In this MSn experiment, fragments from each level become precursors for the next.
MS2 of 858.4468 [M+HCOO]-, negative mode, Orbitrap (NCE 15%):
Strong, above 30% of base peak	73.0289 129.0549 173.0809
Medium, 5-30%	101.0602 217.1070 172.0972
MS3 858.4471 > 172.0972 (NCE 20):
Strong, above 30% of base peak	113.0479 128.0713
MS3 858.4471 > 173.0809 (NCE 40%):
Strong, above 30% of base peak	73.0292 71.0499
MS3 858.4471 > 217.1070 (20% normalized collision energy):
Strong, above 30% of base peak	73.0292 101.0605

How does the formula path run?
C42H68NO17- -(C34H54O14)-> C8H14NO3-
C42H68NO17- -(C34H55NO13)-> C8H13O4-
C42H68NO17- -(C32H51NO12)-> C10H17O5-
- Determine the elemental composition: C41H67NO15
- Classification: Organic oxygen compounds > Organooxygen compounds > Carbohydrates and carbohydrate conjugates
- Deduced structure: C1(C)CC(CC=O)C(OC2OC(C)C(OC3CC(C)(O)C(OC(=O)CC)C(C)O3)C(N(C)C)C2O)C(OC)C(OC(=O)CC)CC(=O)OC(C)CC=CC=CC1O
- Identity: Midecamycin
